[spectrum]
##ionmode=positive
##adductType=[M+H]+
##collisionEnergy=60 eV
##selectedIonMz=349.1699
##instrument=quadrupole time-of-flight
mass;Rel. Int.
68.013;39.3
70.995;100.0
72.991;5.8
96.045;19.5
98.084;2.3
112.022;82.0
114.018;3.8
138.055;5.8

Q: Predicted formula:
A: C17H24N4O2S
Q: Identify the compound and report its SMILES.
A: CCc1noc(C)c1C(=O)N1CCCN(Cc2csc(C)n2)CC1
